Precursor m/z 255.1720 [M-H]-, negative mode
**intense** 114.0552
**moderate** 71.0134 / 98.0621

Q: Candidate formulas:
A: C13H24N2O3 (+2.3 ppm), C11H21FN6 (-7.4 ppm), C13H24F4 (-8.3 ppm)
Q: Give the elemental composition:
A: C13H24N2O3
Q: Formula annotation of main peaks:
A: 114.0552 C5H8NO2-, 98.0621 C5H8NO-, 71.0134 C3H3O2-
Q: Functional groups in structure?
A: carboxylic acid; amide; tertiary amine; piperidine
Q: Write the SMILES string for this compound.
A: CCC1CCCCN1C(=O)CN(C)C(C)C(=O)O
Q: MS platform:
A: Bruker timsTOF Pro 2
Q: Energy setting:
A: 40 eV
Q: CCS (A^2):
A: 173.6
